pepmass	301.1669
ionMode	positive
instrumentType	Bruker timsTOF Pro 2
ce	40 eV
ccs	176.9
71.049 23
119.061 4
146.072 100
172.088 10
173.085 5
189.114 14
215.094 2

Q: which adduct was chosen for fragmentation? [M+H]+
Identify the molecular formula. C16H20N4O2
Q: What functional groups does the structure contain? amide, aniline nitrogen, nitrile, pyridine, piperazine
Compound: 2-{4-[2-(oxolan-2-yl)acetyl]piperazin-1-yl}pyridine-4-carbonitrile
Q: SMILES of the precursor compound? N#Cc1ccnc(N2CCN(C(=O)CC3CCCO3)CC2)c1
